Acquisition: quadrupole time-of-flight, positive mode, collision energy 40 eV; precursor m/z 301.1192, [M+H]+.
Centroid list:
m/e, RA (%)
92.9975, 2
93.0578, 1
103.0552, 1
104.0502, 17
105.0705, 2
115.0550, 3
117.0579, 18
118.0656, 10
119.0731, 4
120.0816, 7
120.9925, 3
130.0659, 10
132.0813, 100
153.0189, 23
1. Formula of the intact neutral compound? C16H16N2O4
2. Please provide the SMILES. COC(=O)c1coc(C(=O)NCC2(c3ccncc3)CC2)c1
3. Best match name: methyl 5-({[1-(pyridin-4-yl)cyclopropyl]methyl}carbamoyl)furan-3-carboxylate
